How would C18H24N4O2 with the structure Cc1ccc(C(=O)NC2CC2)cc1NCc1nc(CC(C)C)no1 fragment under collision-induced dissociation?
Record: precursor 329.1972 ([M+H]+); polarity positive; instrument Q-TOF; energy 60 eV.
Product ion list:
146.0603:88 145.0769:47 133.0876:35 132.0815:43 119.0729:642 118.0656:999 117.0579:625 116.0499:109 106.0656:34 104.0499:119 92.0493:33 91.0544:683 90.0467:54 89.0388:74 77.0386:59 65.0386:33
